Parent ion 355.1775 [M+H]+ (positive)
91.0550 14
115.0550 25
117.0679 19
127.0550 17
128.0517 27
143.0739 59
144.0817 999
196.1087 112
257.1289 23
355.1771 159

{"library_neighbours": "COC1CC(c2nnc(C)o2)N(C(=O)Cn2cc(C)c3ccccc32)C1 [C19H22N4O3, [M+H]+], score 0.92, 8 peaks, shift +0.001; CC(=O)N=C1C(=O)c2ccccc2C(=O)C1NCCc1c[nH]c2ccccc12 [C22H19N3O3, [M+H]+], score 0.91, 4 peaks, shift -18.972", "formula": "C19H22N4O3", "smiles": "O=C(Cn1cc(C)c2ccccc21)N1CC(O)CC1c1nnc(CC)o1", "instrument": "Bruker timsTOF Pro 2", "collision_energy": "stepped 20/40/60 eV", "ccs": "176.9"}
